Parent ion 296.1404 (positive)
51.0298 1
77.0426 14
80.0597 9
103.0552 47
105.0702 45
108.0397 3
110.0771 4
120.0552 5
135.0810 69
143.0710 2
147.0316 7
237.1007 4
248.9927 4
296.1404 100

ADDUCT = [M+H]+
NEUTRAL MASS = 295.1321
FORMULA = C17H17N3O2
RDBE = 11
SMILES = COc1ccccc1CCNc1nc2ccccc2c(=O)[nH]1
INSTRUMENT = Bruker timsTOF Pro 2
COLLISION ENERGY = stepped 20/40/60 eV
CCS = 163.3
